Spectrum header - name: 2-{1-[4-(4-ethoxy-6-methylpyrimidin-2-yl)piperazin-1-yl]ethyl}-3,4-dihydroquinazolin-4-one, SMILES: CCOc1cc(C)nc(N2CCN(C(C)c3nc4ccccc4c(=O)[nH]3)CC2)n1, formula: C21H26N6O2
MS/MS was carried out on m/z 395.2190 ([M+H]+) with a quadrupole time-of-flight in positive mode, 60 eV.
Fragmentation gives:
peak 84.0452 / 0.05
peak 109.0403 / 0.09
peak 110.0607 / 0.03
peak 126.0668 / 0.04
peak 152.0824 / 0.61
peak 178.0982 / 1.00
peak 180.1139 / 0.06
peak 206.1295 / 0.05
Ion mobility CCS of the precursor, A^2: 200.1
